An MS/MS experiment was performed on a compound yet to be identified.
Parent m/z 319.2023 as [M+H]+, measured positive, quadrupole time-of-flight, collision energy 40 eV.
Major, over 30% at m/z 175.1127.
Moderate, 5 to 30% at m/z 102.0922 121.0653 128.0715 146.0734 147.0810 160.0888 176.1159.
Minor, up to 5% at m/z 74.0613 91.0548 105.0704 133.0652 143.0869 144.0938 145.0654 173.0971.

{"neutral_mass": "318.1943", "precursor_ion": "C18H27N2O3+", "fragments": "175.1127 C12H15O+; 160.0888 C11H12O+; 147.0810 C10H11O+; 146.0734 C10H10O+; 133.0652 C9H9O+; 128.0715 C6H10NO2+; 121.0653 C8H9O+; 102.0922 C5H12NO+", "diagnostic_ions": "91.0548 = benzyl/tropylium", "formula": "C18H26N2O3", "rdbe": "7", "groups": "methoxy; urea; benzene ring", "name": "1-[(6-methoxy-1,2,3,4-tetrahydronaphthalen-1-yl)methyl]-3-methyl-3-(oxolan-3-yl)urea", "smiles": "COc1ccc2c(c1)CCCC2CNC(=O)N(C)C1CCOC1"}
